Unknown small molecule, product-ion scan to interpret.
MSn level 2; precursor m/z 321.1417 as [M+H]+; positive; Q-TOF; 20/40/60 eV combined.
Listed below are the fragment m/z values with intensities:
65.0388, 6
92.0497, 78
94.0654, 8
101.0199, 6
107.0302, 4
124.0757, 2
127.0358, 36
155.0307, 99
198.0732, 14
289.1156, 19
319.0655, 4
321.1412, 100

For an [M+H]+ ion, the uncharged species has mass 321.1417 - 1.0073 = 320.1344 Da.
45 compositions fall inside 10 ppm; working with C17H18F2N2O2 (+2.5 ppm; RDBE 9).
Sub-formulas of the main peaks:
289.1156 C16H15F2N2O+, loss of methanol (CH4O)
198.0732 C10H10F2NO+, loss of C7H9NO
155.0307 C8H5F2O+, loss of C9H14N2O
127.0358 C7H5F2+, loss of C10H14N2O2
92.0497 C6H6N+, loss of C11H13F2NO2
Suggested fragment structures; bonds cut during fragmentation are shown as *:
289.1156 *CCN(Cc1cccnc1)C(=O)c1cc(F)c(C)cc1F
155.0307 *C(=O)c1cc(F)c(C)cc1F
127.0358 *c1cc(F)c(C)cc1F
92.0497 *Cc1cccnc1
Answer: C17H18F2N2O2, COCCN(Cc1cccnc1)C(=O)c1cc(F)c(C)cc1F
